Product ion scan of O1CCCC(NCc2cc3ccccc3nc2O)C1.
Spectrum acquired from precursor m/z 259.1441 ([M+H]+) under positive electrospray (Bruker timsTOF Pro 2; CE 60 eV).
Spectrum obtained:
Minor | 156.0442 [C10H6NO+] 102.0458 101.0392 89.0391
Moderate | 158.0607 [C10H8NO+] 132.0453 128.0500 [C9H6N+] 115.0547 77.0389 [C6H5+]
Major | 130.0657 [C9H8N+] 103.0548
